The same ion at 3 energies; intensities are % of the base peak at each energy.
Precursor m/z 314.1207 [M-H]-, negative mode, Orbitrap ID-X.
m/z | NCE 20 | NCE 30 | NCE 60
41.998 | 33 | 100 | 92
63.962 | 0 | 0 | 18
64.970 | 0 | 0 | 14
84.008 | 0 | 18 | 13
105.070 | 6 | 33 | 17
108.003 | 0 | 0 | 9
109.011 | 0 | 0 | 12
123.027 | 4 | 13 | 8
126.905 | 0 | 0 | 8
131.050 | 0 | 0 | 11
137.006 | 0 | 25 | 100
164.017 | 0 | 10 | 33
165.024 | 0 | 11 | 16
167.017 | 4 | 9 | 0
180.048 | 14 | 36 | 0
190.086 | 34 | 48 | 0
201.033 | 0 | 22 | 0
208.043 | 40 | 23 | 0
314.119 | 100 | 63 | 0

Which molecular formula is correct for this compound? C18H21NO2S. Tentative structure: CSc1ccc(C(O)CNC(=O)Cc2cccc(C)c2)cc1.
